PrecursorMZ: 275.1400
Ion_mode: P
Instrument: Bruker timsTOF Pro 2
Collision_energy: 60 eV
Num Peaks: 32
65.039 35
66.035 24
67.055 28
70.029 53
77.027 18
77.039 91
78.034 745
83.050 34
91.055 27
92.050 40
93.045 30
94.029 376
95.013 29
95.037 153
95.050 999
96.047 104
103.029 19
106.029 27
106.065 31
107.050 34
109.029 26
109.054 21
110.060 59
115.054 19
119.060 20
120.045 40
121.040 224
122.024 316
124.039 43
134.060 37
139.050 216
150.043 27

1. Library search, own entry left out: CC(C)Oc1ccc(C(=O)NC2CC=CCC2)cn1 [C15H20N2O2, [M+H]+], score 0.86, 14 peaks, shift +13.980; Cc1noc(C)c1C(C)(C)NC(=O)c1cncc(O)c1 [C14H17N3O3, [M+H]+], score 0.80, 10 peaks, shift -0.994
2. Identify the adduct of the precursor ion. [M+H]+
3. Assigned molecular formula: C15H18N2O3
4. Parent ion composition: C15H19N2O3+
5. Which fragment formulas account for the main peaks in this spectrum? 95.050 C6H7O+; 94.029 C5H4NO+; 78.034 C5H4N+
6. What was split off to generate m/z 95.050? C9H12N2O2
7. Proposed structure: c1nc(O)ccc1C(=O)N(Cc1ccc(C)o1)C(C)C
